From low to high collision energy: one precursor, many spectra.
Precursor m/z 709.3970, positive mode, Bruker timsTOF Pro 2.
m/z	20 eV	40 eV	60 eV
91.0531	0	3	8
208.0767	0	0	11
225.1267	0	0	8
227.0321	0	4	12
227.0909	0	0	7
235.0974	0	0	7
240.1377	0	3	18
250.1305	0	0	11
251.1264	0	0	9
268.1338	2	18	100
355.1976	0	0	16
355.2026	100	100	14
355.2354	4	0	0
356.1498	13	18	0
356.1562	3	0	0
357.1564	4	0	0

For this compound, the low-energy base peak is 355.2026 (C21H27N2O3+) and the high-energy base peak is 268.1338 (C17H18NO2+).
- What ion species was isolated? [2M+H]+
- Peak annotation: 355.2026 C21H27N2O3+, 268.1338 C17H18NO2+, 240.1377 C16H18NO+, 208.0767 C14H10NO+
- What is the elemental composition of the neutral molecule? C21H26N2O3
- What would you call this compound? 4-[(morpholin-4-yl)methyl]-N-(2-propoxyphenyl)benzamide
- Write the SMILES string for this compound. CCCOc1ccccc1NC(=O)c1ccc(CN2CCOCC2)cc1
